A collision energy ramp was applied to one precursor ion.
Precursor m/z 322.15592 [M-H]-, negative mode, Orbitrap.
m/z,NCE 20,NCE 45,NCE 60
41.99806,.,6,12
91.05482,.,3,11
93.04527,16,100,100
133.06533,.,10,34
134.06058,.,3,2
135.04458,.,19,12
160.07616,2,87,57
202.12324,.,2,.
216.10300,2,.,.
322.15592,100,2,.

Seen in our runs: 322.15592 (C19H20N3O2-) tops the low-energy scan, 93.04527 (C5H5N2-) tops the high-energy scan.
- Assign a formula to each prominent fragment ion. 160.07616 C10H10NO-; 133.06533 C9H9O-; 93.04527 C5H5N2-; 91.05482 C7H7-; 41.99806 CNO-
- Which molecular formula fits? C19H21N3O2
- Deduced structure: Cc1ccc(C(=O)N2CCCC(C(=O)Nc3ccncc3)C2)cc1
